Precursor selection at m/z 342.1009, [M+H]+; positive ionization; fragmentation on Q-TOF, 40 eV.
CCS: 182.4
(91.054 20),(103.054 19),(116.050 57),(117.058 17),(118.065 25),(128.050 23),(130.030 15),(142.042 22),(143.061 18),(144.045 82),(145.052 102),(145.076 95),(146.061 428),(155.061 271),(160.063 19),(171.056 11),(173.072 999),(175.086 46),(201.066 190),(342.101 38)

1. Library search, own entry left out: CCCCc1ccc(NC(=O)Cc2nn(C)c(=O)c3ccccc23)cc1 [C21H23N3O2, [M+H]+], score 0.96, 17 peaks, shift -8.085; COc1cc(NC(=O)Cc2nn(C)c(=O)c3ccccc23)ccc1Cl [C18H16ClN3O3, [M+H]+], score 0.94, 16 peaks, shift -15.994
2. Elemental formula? C18H16ClN3O2
3. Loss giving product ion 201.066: C7H8ClN
4. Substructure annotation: amide, benzene ring, aryl chloride
5. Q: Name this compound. N-(3-chloro-4-methylphenyl)-2-(3-methyl-4-oxo-3,4-dihydrophthalazin-1-yl)acetamide
6. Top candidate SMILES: c1c(NC(=O)Cc2nn(C)c(=O)c3ccccc23)ccc(C)c1Cl
